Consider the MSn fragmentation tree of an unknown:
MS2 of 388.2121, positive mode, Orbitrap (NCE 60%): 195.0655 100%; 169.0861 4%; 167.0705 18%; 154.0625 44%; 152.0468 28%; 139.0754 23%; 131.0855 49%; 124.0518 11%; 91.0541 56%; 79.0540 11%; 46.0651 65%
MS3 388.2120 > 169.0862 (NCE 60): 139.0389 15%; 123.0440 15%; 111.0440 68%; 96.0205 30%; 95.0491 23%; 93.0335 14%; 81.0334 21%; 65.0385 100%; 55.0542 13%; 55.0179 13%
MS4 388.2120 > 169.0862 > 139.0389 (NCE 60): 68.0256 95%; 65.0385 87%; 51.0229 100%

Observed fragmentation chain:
C22H30NO5+ -(C13H17NO2)-> C9H13O3+ -(C2H6)-> C7H7O3+
{"adduct": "[M+H]+", "formula": "C22H29NO5", "class": "Benzenoids > Benzene and substituted derivatives > Benzoic acids and derivatives", "smiles": "CCC(COC(=O)c1cc(OC)c(OC)c(OC)c1)(c1ccccc1)N(C)C"}
